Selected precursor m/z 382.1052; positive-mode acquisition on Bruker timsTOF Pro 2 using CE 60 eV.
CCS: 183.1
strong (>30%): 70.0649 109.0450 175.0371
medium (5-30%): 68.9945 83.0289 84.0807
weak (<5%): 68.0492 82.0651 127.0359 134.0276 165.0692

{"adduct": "[M+H]+", "neutral_mass": "381.0970", "formula": "C14H18F3N3O4S", "fragments": "175.0371 C8H6F3O+; 70.0649 C4H8N+; 68.9945 CF3+", "smiles": "CNS(=O)(=O)C1CCN(C(=O)NCc2ccc(OC(F)(F)F)cc2)C1"}
